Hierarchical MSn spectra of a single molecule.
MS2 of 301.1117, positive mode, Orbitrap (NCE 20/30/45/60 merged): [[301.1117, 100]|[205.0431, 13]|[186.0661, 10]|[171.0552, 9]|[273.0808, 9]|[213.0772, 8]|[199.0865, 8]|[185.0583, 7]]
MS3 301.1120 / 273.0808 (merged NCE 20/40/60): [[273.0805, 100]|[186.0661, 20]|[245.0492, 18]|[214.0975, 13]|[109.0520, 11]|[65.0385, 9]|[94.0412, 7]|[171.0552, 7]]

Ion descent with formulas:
C15H17N4OS+, minus C2H4 gives C13H13N4OS+
How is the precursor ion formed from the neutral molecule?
[M+H]+
Neutral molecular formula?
C15H16N4OS
Identify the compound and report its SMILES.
n1nc2ccc(-c3ccc(OCC)cc3)nn2c1SCC
